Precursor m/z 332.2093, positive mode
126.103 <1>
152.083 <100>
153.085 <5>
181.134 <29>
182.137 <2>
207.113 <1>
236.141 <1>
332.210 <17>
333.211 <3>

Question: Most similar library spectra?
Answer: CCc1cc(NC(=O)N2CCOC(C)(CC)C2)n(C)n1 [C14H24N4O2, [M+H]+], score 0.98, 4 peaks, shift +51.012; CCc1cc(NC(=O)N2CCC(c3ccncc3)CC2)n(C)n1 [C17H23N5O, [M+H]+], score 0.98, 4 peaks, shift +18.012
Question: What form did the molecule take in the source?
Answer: [M+H]+
Question: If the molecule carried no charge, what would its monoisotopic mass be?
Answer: 331.2008
Question: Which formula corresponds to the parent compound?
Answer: C17H25N5O2
Question: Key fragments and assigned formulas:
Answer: 181.134 C10H17N2O+, 152.083 C7H10N3O+
Question: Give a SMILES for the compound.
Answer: N(C(=O)C1CCCOC1c1cnn(CC)c1)c1cc(CC)nn1C
Question: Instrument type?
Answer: Bruker timsTOF Pro 2
Question: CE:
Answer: 20 eV
